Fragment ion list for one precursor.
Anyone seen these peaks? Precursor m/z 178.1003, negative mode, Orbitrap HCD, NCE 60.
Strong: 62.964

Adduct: [M-H]-
Neutral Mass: 179.1075
Precursor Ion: C7H17NO2P-
Fragments: 62.964 O2P-
Formula: C7H18NO2P
Rdbe: 0
Class: Organophosphorus compounds
Groups: primary amine
Smiles: CCCCP(=O)(O)CCCN
